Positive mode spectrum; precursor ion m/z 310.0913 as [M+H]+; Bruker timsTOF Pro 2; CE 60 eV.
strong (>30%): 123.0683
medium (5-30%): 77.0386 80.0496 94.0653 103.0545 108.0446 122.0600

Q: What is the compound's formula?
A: C15H16FNO3S
Q: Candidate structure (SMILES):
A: CC(c1ccccc1F)S(=O)(=O)Cc1ccn(C)c(=O)c1
